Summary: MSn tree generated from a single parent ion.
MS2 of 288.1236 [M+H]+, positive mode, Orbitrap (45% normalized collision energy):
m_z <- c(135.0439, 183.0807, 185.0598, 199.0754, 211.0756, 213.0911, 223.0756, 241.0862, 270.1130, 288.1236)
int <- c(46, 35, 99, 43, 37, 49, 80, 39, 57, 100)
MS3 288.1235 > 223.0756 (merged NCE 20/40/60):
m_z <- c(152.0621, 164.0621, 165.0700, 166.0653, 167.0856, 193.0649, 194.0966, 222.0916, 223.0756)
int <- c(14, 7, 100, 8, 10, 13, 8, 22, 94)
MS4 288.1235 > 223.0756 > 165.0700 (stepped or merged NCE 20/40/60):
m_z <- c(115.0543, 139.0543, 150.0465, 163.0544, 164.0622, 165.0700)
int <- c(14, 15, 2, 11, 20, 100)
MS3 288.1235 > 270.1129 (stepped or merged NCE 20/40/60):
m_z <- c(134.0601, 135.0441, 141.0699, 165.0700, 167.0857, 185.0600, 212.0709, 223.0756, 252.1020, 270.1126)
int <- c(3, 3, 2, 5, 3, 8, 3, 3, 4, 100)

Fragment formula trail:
C16H18NO4+ -(CH7NO2)-> C15H11O2+ -(C2H2O2)-> C13H9+
C16H18NO4+ -(H2O)-> C16H16NO3+
- What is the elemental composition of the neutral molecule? C16H17NO4
- Which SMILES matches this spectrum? OC1C=C2C3CN(Cc4cc5c(cc43)OCO5)C2CC1O
- Any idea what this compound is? Hippagine
- What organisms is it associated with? Pancratium maritimum, Pancratium canariense, Pancratium sickenbergeri, Hippeastrum vittatum
